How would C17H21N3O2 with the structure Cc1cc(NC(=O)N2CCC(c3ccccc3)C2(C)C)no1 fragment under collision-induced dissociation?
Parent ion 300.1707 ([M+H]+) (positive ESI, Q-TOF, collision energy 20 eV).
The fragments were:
abundant [30-100%]:
117.0707 [C9H9+] 154.0619 [C6H8N3O2+] 159.1176 [C12H15+]
less abundant [5-30%]:
125.0350 [C5H5N2O2+] 142.0622 [C5H8N3O2+] 300.1707 [C17H22N3O2+]
low abundance [0-5%]:
99.0562 [C4H7N2O+] 131.0861 [C10H11+]
Ion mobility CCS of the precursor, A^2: 171.6
